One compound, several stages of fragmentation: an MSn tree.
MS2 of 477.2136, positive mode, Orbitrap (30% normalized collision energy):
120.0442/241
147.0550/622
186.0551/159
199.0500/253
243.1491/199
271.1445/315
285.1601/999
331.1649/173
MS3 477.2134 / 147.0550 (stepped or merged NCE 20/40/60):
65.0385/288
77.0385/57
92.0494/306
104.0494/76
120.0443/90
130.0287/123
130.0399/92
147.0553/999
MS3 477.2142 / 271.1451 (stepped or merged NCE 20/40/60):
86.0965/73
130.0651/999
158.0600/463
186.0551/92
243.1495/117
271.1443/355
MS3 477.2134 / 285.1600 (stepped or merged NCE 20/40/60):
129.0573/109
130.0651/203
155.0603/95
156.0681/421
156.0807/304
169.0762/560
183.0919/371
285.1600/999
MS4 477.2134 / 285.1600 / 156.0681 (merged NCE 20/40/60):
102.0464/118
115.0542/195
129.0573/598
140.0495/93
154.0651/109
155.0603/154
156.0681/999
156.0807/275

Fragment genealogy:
C26H29N4O5+, minus C18H22N2O4 gives C8H7N2O+
C26H29N4O5+, minus C10H10N2O3 gives C16H19N2O2+
C26H29N4O5+, minus C9H8N2O3 gives C17H21N2O2+, minus C7H13O2 gives C10H8N2+
How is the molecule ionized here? [M+H]+
Formula: C26H28N4O5
Which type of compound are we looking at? Organic acids and derivatives > Carboxylic acids and derivatives > Amino acids, peptides, and analogues
Proposed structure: c12ccccc1ncn(C(CC1(O)c3ccccc3N3C(=O)C(CC(C)C)NC31)C(=O)OC)c2=O
